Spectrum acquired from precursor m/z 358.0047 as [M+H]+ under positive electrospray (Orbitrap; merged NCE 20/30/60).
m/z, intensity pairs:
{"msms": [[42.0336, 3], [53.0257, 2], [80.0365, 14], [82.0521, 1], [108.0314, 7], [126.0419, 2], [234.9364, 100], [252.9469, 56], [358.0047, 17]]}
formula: C12H12IN3O2
smiles: COc1cccc(NC(=O)c2nn(C)cc2I)c1
